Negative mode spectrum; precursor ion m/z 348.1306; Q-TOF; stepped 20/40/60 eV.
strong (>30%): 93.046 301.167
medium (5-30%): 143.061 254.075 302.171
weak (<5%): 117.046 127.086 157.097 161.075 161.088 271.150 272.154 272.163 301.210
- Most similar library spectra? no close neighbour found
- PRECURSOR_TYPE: [M-H]-
- Formulas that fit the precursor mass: C16H20FN5OS (+1.8 ppm), C12H25F2NO6S (+2.3 ppm), C14H22F2N3O3P (+3.4 ppm), C10H19N7O7 (+9.4 ppm); 63 CHNOPSFCl formulas within 10 ppm
- What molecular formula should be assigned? C16H20FN5OS
- Can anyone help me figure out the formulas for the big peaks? 93.046 C5H5N2-
- Which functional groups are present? tertiary amine, urea, pyridine, pyrrolidine, thiazole
- Structural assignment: c1cncc(NC(=O)NCC2CC(F)CN2Cc2csc(C)n2)c1
